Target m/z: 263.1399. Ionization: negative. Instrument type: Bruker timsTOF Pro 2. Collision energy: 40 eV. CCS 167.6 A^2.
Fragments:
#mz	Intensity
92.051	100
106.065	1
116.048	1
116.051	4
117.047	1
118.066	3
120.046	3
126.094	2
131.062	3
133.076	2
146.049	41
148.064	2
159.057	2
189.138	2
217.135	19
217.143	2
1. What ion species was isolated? [M-H]-
2. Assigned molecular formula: C14H20N2O3
3. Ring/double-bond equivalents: 6
4. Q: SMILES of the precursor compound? Cc1ccc(C(=O)N(CC(=O)O)CC(C)(C)C)cn1
